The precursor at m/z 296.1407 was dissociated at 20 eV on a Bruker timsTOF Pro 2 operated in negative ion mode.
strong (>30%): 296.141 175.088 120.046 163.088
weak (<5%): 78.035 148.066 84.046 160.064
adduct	[M-H]-
neutral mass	297.1477
candidate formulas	C17H19N3O2 (+0.8 ppm), C10H19N9S (-1.5 ppm), C14H20FN3O3 (-3.0 ppm), C15H24NO3P (-4.7 ppm), C16H24ClNO2 (-5.3 ppm); 23 CHNOPSFCl formulas within 10 ppm
formula	C17H19N3O2
fragments	175.088 C10H11N2O-; 163.088 C9H11N2O-; 120.046 C7H6NO-
smiles	C(CNC(=O)c1ccccc1)C(=O)NC(C)c1ccncc1
